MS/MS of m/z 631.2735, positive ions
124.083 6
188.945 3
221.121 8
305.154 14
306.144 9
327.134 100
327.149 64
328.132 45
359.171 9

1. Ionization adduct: [2M+Na]+
2. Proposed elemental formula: C16H20N2O4
3. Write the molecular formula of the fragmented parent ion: C32H40N4NaO8+
4. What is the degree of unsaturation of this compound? 8
5. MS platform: Bruker timsTOF Pro 2
6. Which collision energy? stepped 20/40/60 eV
7. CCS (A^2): 239.0
